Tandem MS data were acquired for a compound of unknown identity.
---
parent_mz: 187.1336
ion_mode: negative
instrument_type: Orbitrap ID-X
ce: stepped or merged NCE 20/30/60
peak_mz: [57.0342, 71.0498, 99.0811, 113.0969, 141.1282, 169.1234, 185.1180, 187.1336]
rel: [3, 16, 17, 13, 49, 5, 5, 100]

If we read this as [M-H]-, the neutral should be 187.1336 + 1.0073 = 188.1409 Da.
C10H20O3 (-2.0 ppm, RDBE 1) is the single formula within the 5 ppm limit.
Assign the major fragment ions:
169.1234 C10H17O2-, loss of water (H2O)
141.1282 C9H17O-, loss of formic acid (or H2O + CO) (CH2O2)
113.0969 C7H13O-, loss of C3H6O2 (methyl acetate or propionic acid)
99.0811 C6H11O-, loss of C4H8O2
71.0498 C4H7O-, loss of C6H12O2
Output: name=5-hydroxydecanoic acid; formula=C10H20O3; smiles=CCCCCC(O)CCCC(=O)O
Similar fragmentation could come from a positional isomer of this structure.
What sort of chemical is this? Lipids and lipid-like molecules > Fatty Acyls > Fatty acids and conjugates
